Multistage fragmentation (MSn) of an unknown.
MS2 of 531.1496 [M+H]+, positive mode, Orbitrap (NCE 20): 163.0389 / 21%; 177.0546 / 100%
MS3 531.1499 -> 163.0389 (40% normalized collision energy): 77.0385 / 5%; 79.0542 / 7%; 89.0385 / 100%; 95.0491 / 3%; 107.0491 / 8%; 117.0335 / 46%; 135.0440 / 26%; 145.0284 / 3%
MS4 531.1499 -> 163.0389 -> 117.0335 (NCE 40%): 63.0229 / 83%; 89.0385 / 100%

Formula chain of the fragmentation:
C26H27O12+ -(C17H20O9)-> C9H7O3+ -(CH2O2)-> C8H5O+
Elemental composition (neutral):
C26H26O12
So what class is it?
Alcohols and polyols
Annotation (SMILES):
COc1ccc(C=CC(=O)OC2C(O)CC(O)(C(=O)O)CC2OC(=O)C=Cc2ccc(O)c(O)c2)cc1O
